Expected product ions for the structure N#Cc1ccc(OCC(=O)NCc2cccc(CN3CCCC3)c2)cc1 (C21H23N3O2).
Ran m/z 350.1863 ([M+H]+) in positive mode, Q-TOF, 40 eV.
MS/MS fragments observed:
{"peaks": [[91.0548,28,"C7H7+"],[104.0557,20],[105.0705,28,"C8H9+"],[118.0662,15,"C8H8N+"],[120.0813,40,"C8H10N+"],[121.0651,13],[132.0448,47,"C8H6NO+"],[132.0814,30,"C9H10N+"],[133.0888,40,"C9H11N+"],[179.0858,13],[192.0811,21,"C14H10N+"],[194.0754,51],[204.0812,70,"C15H10N+"],[206.0970,26,"C15H12N+"],[220.0761,34,"C15H10NO+"],[221.0836,34,"C15H11NO+"],[222.0918,100,"C15H12NO+"],[234.0918,68,"C16H12NO+"],[251.0952,16,"C16H13NO2+"],[279.1138,13,"C17H15N2O2+"]]}
